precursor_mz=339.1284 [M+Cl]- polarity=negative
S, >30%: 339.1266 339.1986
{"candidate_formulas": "C18H25O2P (-0.7 ppm), C17H21FN2O2 (+1.0 ppm), C10H21FN8S (-1.3 ppm), C14H25ClF4 (+3.0 ppm), C20H20N2O (+4.7 ppm); 13 CHNOPSFCl formulas within 5 ppm", "formula": "C17H21FN2O2", "precursor_ion": "C17H21ClFN2O2-", "instrument": "Orbitrap ID-X", "collision_energy": "NCE 20%"}
